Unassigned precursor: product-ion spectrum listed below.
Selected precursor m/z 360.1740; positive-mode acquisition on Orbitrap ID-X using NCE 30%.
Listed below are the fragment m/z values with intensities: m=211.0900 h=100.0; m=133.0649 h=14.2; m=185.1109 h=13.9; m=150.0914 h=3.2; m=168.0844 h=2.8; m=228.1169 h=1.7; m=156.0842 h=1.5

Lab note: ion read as [M+H]+, so M = 360.1740 - 1.0073 = 359.1667 Da.
formula_candidates=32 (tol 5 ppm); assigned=C19H25N3O2S; error=-0.1 ppm; rdbe=9
Which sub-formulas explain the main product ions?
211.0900 C10H15N2OS+, loss of C9H11NO
185.1109 C9H17N2S+, loss of C10H9NO2
150.0914 C9H12NO+, loss of C10H14N2OS
133.0649 C9H9O+, loss of C10H17N3OS
Structural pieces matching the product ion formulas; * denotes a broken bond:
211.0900 *C(=O)NCCc1csc(C(C)(C)C)n1
185.1109 *NCCc1csc(C(C)(C)C)n1
150.0914 *NC1c2ccccc2CC1O
133.0649 *C1c2ccccc2CC1O
Hence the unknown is CC(C)(C)c1nc(CCNC(=O)NC2c3ccccc3CC2O)cs1, corresponding to C19H25N3O2S.
